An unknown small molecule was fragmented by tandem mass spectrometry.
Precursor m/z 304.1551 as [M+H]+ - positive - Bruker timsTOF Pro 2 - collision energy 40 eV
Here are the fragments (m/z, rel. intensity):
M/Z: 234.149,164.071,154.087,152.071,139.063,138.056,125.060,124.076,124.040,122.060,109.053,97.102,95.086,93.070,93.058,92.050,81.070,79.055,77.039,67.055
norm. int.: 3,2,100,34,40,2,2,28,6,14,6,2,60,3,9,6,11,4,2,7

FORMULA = C17H21NO4
SMILES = c1cc(N2C(=O)CC3(CCCCC3)C2=O)c(OC)cc1OC
